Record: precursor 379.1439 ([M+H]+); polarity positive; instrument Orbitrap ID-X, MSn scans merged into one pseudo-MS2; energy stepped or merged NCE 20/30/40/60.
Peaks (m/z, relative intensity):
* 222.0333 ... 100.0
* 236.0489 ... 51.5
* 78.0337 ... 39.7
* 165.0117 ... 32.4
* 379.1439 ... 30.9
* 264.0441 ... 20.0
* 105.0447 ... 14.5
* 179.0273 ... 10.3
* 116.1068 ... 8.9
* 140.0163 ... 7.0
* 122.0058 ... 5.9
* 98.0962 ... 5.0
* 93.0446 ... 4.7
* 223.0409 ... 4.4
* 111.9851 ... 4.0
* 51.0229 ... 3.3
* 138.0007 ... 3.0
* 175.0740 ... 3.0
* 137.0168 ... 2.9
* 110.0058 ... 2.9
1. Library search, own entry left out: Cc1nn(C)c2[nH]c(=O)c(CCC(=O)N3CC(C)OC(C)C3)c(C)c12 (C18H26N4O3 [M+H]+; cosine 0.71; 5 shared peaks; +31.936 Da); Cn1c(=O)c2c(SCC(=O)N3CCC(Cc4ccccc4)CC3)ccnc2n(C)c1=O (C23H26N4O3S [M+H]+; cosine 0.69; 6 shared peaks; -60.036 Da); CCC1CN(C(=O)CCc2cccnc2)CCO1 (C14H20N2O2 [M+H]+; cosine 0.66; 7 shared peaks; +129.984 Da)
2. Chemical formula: C17H22N4O4S
3. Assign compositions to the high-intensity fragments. 236.0489 C10H10N3O2S+, 222.0333 C9H8N3O2S+, 78.0337 C5H4N+
4. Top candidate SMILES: CC1CN(C(=O)CSc2ccnc3c2c(=O)n(C)c(=O)n3C)CC(C)O1
